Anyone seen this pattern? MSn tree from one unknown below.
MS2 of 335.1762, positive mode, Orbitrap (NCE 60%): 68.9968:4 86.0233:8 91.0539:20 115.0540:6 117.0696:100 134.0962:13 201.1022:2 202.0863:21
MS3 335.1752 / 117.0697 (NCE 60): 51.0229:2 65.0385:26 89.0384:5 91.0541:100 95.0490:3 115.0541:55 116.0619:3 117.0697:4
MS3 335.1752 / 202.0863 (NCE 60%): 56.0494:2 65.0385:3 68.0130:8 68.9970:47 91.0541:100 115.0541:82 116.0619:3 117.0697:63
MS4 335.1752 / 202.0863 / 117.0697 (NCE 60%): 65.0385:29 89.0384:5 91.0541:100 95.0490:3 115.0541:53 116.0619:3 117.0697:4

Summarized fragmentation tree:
C21H23N2O2+, minus C12H14N2O2 gives C9H9+
C21H23N2O2+, minus C9H11N gives C12H12NO2+, minus C3H3NO2 gives C9H9+
adduct	[M+H]+
formula	C21H22N2O2
smiles	c1ccc(CC2COC(CC3=NC(Cc4ccccc4)CO3)=N2)cc1
